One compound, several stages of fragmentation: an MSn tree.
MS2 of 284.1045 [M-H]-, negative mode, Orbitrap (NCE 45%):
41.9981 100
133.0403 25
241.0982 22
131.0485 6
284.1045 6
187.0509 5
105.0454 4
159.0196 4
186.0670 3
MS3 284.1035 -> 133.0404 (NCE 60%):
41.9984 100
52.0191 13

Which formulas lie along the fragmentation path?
C15H14N3O3- -(C8H9NO2)-> C7H5N2O-
1. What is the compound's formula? C15H15N3O3
2. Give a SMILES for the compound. O=C(Nc1ccc(-c2noc(=O)[nH]2)cc1)C1CC=CCC1
